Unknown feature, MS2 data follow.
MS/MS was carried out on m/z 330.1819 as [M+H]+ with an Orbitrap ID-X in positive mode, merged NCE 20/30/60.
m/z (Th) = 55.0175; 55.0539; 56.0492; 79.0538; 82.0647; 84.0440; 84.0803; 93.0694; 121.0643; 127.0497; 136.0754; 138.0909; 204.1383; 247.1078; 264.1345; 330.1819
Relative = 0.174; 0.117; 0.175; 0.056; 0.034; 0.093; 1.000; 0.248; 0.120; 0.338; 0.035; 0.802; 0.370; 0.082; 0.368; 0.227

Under [M+H]+, neutral M equals 330.1819 - 1.0073 = 329.1746 Da.
Within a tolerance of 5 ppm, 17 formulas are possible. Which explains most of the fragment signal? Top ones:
C11H23N9OS 0.0 ppm, 82%
C15H24FN3O4 -1.4 ppm, 89%
C18H23N3O3 +2.1 ppm, 100%
C16H28NO4P -3.0 ppm, 90%
C13H24ClN7O +4.7 ppm, 100%
Result: C18H23N3O3 (+2.1 ppm, RDBE 9). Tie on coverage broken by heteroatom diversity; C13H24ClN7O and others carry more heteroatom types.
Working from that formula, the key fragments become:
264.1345 C13H18N3O3+, loss of C5H6
204.1383 C13H18NO+, loss of C5H6N2O2
138.0909 C8H12NO+, loss of C10H12N2O2
127.0497 C5H7N2O2+, loss of C13H17NO
93.0694 C7H9+, loss of C11H15N3O3
84.0803 C5H10N+, loss of C13H14N2O3; tetrahydropyridinium (piperidine type)
56.0492 C3H6N+, loss of C15H18N2O3
Pieces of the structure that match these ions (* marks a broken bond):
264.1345 *CC(*)C(=O)N1CCC(Oc2ncc(OC)cn2)CC1
204.1383 *C1CCN(C(=O)C2CC3C=CC2C3)CC1
127.0497 *Oc1ncc(OC)cn1
93.0694 *C1CC2C=CC1C2
Conclusion: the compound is COc1cnc(OC2CCN(C(=O)C3CC4C=CC3C4)CC2)nc1, formula C18H23N3O3.
